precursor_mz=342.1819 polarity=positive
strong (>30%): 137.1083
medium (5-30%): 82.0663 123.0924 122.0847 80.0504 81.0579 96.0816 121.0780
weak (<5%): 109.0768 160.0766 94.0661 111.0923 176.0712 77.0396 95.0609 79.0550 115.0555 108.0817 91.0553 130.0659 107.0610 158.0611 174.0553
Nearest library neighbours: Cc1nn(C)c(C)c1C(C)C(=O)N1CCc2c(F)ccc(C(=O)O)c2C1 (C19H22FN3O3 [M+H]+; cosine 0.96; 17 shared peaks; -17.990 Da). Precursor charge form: [M+H]+. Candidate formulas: C19H23N3O3 (+2.0 ppm), C16H27N3O3S (-7.9 ppm), C12H28N3O6P (+8.9 ppm); 42 CHNOPSFCl formulas within 10 ppm. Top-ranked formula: C19H23N3O3. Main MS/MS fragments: 137.1083 C8H13N2+; 123.0924 C7H11N2+; 122.0847 C7H10N2+; 82.0663 C5H8N+; 80.0504 C5H6N+. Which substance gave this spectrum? 2-[2-(1,3,5-trimethyl-1H-pyrazol-4-yl)propanoyl]-1,2,3,4-tetrahydroisoquinoline-8-carboxylic acid. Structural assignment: Cc1nn(C)c(C)c1C(C)C(=O)N1CCc2cccc(C(=O)O)c2C1. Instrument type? Bruker timsTOF Pro 2. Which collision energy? 60 eV. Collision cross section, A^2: 179.2.
